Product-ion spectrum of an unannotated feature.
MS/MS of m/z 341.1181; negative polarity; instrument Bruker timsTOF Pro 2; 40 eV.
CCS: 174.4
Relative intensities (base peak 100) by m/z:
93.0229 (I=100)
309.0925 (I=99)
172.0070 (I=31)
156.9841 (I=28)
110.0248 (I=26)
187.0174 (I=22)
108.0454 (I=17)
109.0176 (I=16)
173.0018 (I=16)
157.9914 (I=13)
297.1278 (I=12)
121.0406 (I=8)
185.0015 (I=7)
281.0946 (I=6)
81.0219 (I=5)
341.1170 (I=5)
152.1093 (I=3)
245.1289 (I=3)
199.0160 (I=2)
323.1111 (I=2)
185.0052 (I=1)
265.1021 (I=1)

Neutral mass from [M-H]-: 341.1181 + 1.0073 = 342.1254 Da.
Taking C15H22N2O5S from the 74 candidates at 10 ppm (+1.3 ppm error, RDBE 6).
What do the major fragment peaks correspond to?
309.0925 C14H17N2O4S-, loss of methanol (CH4O)
187.0174 C6H7N2O3S-, loss of C9H14O2
173.0018 C5H5N2O3S-, loss of C10H16O2
172.0070 C6H6NO3S-, loss of C9H15NO2
156.9841 C5H3NO3S-, loss of C10H18NO2
108.0454 C6H6NO-, loss of C9H15NO4S
93.0229 C5H3NO-, loss of C10H18NO4S
Cleaved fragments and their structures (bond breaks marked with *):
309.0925 *c1cncc(S(=O)(=O)N2CCCCC2CCCC(=O)O)c1
187.0174 *N(*)S(=O)(=O)c1cncc(OC)c1
172.0070 *S(=O)(=O)c1cncc(OC)c1
156.9841 *Oc1cncc(S(*)(=O)=O)c1
Hence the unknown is COc1cncc(S(=O)(=O)N2CCCCC2CCCC(=O)O)c1, corresponding to C15H22N2O5S.
